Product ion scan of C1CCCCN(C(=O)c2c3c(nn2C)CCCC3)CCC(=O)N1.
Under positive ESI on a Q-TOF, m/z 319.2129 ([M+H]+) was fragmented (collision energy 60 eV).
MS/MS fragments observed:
TALL [> 30 %]: 163.087 [C9H11N2O+] | MEDIUM [5–30 %]: 94.066 / 135.056 [C7H7N2O+] / 135.092 [C8H11N2+] | SHORT [≤ 5 %]: 81.057 / 91.054 / 93.045 [C5H5N2+] / 95.061 [C5H7N2+] / 107.061 [C6H7N2+] / 119.061 [C7H7N2+] / 120.069 [C7H8N2+]
Collision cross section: 175.1
